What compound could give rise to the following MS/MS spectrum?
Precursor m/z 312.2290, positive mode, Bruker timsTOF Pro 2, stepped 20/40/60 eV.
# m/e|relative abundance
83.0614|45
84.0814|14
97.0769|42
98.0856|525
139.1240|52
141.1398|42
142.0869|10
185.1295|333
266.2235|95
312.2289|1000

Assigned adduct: [M+H]+. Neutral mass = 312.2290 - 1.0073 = 311.2217 Da.
11 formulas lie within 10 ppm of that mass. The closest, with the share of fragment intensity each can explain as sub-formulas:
C9H29N9OS +0.5 ppm, 80%
C16H29N3O3 +2.7 ppm, 100%
C14H26FN7 -5.3 ppm, 70%
Annotation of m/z 266.2235 as C15H28N3O+ requires C16H29N3O3; C9H29N9OS cannot supply it.
C16H29N3O3 explains the most fragment signal, so it is taken as the formula (+2.7 ppm, 4 rings plus double bonds).
Formulas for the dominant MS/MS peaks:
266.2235 C15H28N3O+, loss of formic acid (or H2O + CO) (CH2O2)
185.1295 C9H17N2O2+, loss of C7H13NO
141.1398 C8H17N2+, loss of C8H13NO3
139.1240 C8H15N2+, loss of C8H15NO3
98.0856 C5H10N2+, loss of C11H20NO3
97.0769 C5H9N2+, loss of C11H21NO3
83.0614 C4H7N2+, loss of C12H23NO3
Annotated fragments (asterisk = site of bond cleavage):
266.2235 *C(CC)N1CCN(CC(=O)N2CCCCCC2)CC1
185.1295 *CN1CCN(C(CC)C(=O)O)CC1
141.1398 *CN1CCN(C(*)CC)CC1
139.1240 *CN1CCN(C(*)CC)CC1
Best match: 2-{4-[2-(azepan-1-yl)-2-oxoethyl]piperazin-1-yl}butanoic acid (C16H29N3O3), SMILES CCC(C(=O)O)N1CCN(CC(=O)N2CCCCCC2)CC1
Closely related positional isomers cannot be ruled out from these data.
